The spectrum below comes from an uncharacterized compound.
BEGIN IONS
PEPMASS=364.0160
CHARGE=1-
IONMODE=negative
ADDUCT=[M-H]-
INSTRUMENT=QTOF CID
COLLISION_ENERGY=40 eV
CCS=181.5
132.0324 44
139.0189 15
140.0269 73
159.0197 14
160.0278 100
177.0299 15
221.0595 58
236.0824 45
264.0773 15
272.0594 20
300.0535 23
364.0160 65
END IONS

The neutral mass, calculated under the [M-H]- assumption, is 364.0160 + 1.0073 = 365.0233 Da.
Even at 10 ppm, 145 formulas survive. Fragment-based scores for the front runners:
C12H14F2N3O2PS2 -0.1 ppm, 92%
C14H12N3O5PS -0.7 ppm, 97%
C11H16ClF3NO3PS +1.0 ppm, 96%
C15H12ClN3O4S -1.2 ppm, 100%
C9H13ClN7O3PS +1.7 ppm, 100%
Parsimony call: C15H12ClN3O4S (-1.2 ppm, RDBE 11) beats C9H13ClN7O3PS, which covers the fragments equally but needs more heteroatom kinds.
Consistent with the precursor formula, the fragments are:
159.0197 C8H3N2O2-, loss of C7H8ClNO2S
140.0269 C7H7ClN-, loss of C8H4N2O4S
Give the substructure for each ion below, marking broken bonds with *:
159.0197 *c1ccc2[nH]c(=O)c(=O)[nH]c2c1
140.0269 *Nc1ccc(C)c(Cl)c1
Formula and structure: C15H12ClN3O4S; [nH]1c(=O)c(=O)[nH]c2ccc(S(=O)(=O)Nc3ccc(C)c(Cl)c3)cc12
